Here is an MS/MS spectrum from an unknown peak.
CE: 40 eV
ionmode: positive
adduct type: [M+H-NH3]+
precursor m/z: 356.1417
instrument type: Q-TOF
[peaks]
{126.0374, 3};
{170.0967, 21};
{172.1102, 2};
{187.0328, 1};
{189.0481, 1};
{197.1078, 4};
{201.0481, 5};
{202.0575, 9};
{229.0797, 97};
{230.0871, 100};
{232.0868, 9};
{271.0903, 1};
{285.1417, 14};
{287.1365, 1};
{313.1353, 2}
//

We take [M+H-NH3]+, so the intact neutral weighs 356.1417 + 16.0193 = 372.1610 Da.
Elemental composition C19H24N4O2S (-2.8 ppm, RDBE 10), picked from 83 formulas within 10 ppm.
What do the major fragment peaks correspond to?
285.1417 C17H21N2S+, loss of C2HNO2
230.0871 C13H14N2S+, loss of C6H8NO2
229.0797 C13H13N2S+, loss of C6H9NO2
201.0481 C11H9N2S+, loss of C8H13NO2
197.1078 C13H13N2+, loss of C6H9NO2S
126.0374 C6H8NS+, loss of C13H14N2O2
Cleavage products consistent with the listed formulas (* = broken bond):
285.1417 *C(Sc1nc2c(n1-c1ccccc1)CCCC2)C(C)C
230.0871 *Sc1nc2c(n1-c1ccccc1)CCCC2
229.0797 *Sc1nc2c(n1-c1ccccc1)CCCC2
197.1078 *c1nc2c(n1-c1ccccc1)CCCC2
Final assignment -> {3-methyl-2-[(1-phenyl-4,5,6,7-tetrahydro-1H-1,3-benzodiazol-2-yl)sulfanyl]butanoyl}urea, C19H24N4O2S, CC(C)C(Sc1nc2c(n1-c1ccccc1)CCCC2)C(=O)NC(N)=O
